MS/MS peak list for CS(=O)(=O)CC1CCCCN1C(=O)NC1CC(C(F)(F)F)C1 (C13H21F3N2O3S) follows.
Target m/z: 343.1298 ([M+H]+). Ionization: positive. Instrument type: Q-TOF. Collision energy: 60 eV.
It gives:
ABUNDANT at m/z 84.0817.
LESS ABUNDANT at m/z 95.0170 98.0971.
LOW ABUNDANCE at m/z 79.0548 81.0705 103.0361 178.0907.
